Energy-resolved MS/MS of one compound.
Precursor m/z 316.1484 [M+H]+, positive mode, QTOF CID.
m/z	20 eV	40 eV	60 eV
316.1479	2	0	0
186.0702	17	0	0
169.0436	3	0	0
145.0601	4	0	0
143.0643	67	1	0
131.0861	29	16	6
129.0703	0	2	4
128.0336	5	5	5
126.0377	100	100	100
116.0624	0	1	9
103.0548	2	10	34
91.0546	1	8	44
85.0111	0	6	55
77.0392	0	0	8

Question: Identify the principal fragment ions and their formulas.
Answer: 186.0702 C7H12N3OS+, 143.0643 C6H11N2S+, 131.0861 C10H11+, 126.0377 C6H8NS+, 103.0548 C8H7+, 91.0546 C7H7+
Question: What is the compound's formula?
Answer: C17H21N3OS
Question: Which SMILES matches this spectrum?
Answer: O=C(NC(C)c1csc(C)n1)NC1(c2ccccc2)CCC1
